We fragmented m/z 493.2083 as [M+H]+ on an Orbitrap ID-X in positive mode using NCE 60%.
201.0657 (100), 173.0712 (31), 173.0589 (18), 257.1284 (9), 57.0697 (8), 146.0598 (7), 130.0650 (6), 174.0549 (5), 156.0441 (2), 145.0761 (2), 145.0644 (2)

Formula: C26H28N4O6
Fragments: 257.1284 C15H17N2O2+; 201.0657 C11H9N2O2+; 173.0712 C10H9N2O+
Diagnostic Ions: 57.0697 = butyl cation
Name: 6-(4-BUTOXYPHENYL)-2-{[3-(3,4,5-TRIMETHOXYPHENYL)-1,2,4-OXADIAZOL-5-YL]METHYL}-2,3-DIHYDROPYRIDAZIN-3-ONE
Smiles: C(c1nc(-c2cc(OC)c(OC)c(OC)c2)no1)n1nc(-c2ccc(OCCCC)cc2)ccc1=O
